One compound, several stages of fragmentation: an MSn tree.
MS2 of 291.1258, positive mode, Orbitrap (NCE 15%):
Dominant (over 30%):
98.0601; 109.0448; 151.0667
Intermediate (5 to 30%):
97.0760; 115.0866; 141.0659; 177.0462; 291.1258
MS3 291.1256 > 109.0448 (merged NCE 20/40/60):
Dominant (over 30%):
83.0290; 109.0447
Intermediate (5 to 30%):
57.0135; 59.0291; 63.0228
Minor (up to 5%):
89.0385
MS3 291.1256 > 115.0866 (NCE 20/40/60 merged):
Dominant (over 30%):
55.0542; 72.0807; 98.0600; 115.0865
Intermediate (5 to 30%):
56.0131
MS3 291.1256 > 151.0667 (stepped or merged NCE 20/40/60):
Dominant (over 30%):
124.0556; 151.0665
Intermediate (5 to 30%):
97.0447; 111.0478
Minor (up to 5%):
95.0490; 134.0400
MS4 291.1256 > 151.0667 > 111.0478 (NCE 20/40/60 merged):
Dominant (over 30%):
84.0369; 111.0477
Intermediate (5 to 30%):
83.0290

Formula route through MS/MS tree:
C14H16FN4O2+ -(C7H10N4O2)-> C7H6F+
C14H16FN4O2+ -(C9H5FN2O)-> C5H11N2O+
C14H16FN4O2+ -(C6H8N2O2)-> C8H8FN2+ -(C2H2N)-> C6H6FN+
{"adduct": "[M+H]+", "formula": "C14H15FN4O2", "smiles": "O=C(Nc1nc(Cc2ccc(F)cc2)no1)N1CCCC1", "name": "N-{3-[(4-fluorophenyl)methyl]-1,2,4-oxadiazol-5-yl}pyrrolidine-1-carboxamide"}
